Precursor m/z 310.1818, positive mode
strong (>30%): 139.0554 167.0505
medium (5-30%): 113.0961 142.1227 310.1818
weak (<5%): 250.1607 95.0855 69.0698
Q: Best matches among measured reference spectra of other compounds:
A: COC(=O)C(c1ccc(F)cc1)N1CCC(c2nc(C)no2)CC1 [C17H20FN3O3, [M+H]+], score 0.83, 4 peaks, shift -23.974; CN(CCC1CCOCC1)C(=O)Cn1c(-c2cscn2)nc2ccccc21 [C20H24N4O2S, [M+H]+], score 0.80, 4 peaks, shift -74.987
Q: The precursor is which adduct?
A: [M+H]+
Q: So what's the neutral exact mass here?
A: 309.1740
Q: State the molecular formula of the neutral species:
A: C17H24FNO3
Q: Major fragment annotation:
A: 167.0505 C9H8FO2+; 139.0554 C8H8FO+; 113.0961 C7H13O+
Q: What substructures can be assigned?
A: ester, methoxy, tertiary amine, benzene ring, aryl fluoride
Q: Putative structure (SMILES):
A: c1(C(C(=O)OC)N(C)CCC2CCOCC2)ccc(F)cc1
Q: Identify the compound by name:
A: methyl 2-(4-fluorophenyl)-2-{methyl[2-(oxan-4-yl)ethyl]amino}acetate
Q: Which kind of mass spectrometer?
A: Orbitrap ID-X
Q: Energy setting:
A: NCE 30
